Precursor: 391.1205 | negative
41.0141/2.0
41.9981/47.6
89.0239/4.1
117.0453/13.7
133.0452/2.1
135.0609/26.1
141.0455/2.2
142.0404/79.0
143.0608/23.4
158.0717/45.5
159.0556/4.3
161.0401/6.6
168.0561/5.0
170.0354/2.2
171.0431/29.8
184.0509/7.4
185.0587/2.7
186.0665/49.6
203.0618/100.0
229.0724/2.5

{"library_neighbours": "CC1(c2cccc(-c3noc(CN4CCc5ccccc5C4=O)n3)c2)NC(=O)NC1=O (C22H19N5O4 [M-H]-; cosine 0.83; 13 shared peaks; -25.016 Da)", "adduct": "[M-H]-", "formula": "C21H17FN4O3", "diagnostic_ions": "41.9981 = cyanate", "smiles": "CC1(c2cccc(-c3noc(C4CC4c4ccc(F)cc4)n3)c2)NC(=O)NC1=O", "instrument": "Orbitrap ID-X", "collision_energy": "60% (normalized)"}
